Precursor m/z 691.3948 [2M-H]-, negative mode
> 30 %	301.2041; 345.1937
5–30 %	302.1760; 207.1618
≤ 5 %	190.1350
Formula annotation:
C18H26N4O3
Key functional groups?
carboxylic acid; amide; piperidine
Connectivity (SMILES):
CC(C)c1nc(CC2CCN(C(=O)C3(C(=O)O)CC=CC3)CC2)n[nH]1
Which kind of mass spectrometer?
Bruker timsTOF Pro 2
CE:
20/40/60 eV combined
Collision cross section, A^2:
264.9
